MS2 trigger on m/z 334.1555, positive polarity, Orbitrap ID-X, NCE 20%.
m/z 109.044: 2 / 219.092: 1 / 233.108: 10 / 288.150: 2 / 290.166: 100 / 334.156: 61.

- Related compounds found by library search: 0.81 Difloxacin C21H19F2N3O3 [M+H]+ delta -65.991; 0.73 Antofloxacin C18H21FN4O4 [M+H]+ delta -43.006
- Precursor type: [M+H]+
- what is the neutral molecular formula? C17H20FN3O3
- Parent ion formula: C17H21FN3O3+
- Write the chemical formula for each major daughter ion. 290.166 C16H21FN3O+
- How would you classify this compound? Quinoline carboxylic acids
- Anyone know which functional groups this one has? carboxylic acid, tertiary amine, aniline nitrogen, benzene ring, pyridine, piperazine, aryl fluoride
- Predicted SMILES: CCn1cc(C(=O)O)c(=O)c2cc(F)c(N3CCN(C)CC3)cc21
- Compound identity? Pefloxacin
